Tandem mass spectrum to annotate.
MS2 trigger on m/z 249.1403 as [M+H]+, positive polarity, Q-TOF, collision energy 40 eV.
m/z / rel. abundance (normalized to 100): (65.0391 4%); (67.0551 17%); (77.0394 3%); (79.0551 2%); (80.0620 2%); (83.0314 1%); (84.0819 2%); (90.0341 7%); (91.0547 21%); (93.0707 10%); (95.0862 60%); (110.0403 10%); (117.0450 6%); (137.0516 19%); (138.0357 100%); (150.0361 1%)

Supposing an [M+H]+ ion, M works out to 249.1403 - 1.0073 = 248.1330 Da.
Formula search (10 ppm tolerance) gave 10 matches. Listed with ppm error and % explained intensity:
C14H17FN2O +2.1 ppm, 100%
C11H18F2N2O2 -2.5 ppm, 83%
C17H16N2 +6.8 ppm, 88%
C14H20N2S -6.8 ppm, 89%
C7H14F2N8 +8.4 ppm, 49%
The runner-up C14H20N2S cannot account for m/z 137.0516, which C14H17FN2O explains as C7H6FN2+.
Going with C14H17FN2O here - most fragments fit it, +2.1 ppm off, RDBE 7.
Candidate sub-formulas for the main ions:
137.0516 C7H6FN2+, loss of C7H12O
117.0450 C7H5N2+, loss of C7H13FO
110.0403 C6H5FN+, loss of C8H13NO
95.0862 C7H11+, loss of C7H7FN2O
91.0547 C7H7+, loss of C7H11FN2O
90.0341 C6H4N+, loss of C8H14FNO
67.0551 C5H7+, loss of C9H11FN2O
65.0391 C5H5+, loss of C9H13FN2O
Substructure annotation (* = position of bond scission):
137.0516 *Nc1cccc(F)c1C#N
117.0450 *Nc1cccc(*)c1C#N
110.0403 *Nc1cccc(F)c1*
95.0862 *CCC1(*)CCCC1
Candidate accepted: N#Cc1c(F)cccc1NC1(CCO)CCCC1, C14H17FN2O.
